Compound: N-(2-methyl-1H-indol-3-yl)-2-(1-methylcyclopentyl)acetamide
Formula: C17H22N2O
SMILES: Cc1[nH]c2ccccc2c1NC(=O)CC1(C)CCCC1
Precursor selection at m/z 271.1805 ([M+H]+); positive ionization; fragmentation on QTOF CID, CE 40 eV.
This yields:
m/z 83.085, 16 <C6H11+>; 97.101, 6 <C7H13+>; 103.054, 3; 120.081, 3 <C8H10N+>; 130.066, 100 <C9H8N+>; 132.069, 19 <C8H8N2+>; 147.092, 34 <C9H11N2+>
Collision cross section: 167.3
